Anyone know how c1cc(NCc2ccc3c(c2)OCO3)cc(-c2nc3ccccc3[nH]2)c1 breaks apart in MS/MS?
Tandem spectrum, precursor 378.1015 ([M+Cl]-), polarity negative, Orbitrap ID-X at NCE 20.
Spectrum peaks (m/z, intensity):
118.041 61
310.111 999
342.125 106
